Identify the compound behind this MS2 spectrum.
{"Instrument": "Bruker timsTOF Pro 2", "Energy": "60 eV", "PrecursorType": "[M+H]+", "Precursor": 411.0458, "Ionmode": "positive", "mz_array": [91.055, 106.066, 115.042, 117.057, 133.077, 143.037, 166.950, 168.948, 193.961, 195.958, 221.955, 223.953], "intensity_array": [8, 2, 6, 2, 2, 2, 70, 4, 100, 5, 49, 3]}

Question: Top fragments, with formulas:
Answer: 221.955 C9H5BrNO+, 193.961 C8H5BrN+, 115.042 C8H5N+, 91.055 C7H7+
Question: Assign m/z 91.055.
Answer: C7H7+
Question: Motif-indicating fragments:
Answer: 91.055 = benzyl/tropylium
Question: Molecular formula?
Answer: C19H15BrN4O2
Question: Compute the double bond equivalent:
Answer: 14
Question: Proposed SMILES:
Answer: c1(Cc2noc(CNC(=O)c3[nH]c4ccccc4c3Br)n2)ccccc1
